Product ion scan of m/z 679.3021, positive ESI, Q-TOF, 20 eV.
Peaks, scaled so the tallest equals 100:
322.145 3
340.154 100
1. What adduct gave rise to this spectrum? [2M+H]+
2. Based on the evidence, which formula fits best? C20H21NO4
3. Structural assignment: CC(Cc1ccc(NC(=O)Cc2ccc3c(c2)CCO3)cc1)C(=O)O
